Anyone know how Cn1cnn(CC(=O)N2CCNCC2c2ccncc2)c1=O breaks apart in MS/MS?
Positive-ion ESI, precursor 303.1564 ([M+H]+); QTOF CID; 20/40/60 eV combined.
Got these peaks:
mass/charge | height | annotation
72.0452 | 129 | C3H6NO+
80.0501 | 135 | C5H6N+
92.0501 | 121 | C6H6N+
93.0575 | 87 | C6H7N+
94.0656 | 79 | C6H8N+
99.0559 | 144 | C4H7N2O+
106.0657 | 107 | C7H8N+
107.0630 | 126 | 
112.0511 | 689 | C4H6N3O+
121.0765 | 261 | C7H9N2+
147.0923 | 200 | C9H11N2+
163.0869 | 76 | C9H11N2O+
183.0883 | 999 | C7H11N4O2+
274.1308 | 91 | C13H16N5O2+
285.1468 | 154 | C14H17N6O+
303.1572 | 779 | C14H19N6O2+
CCS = 169.3
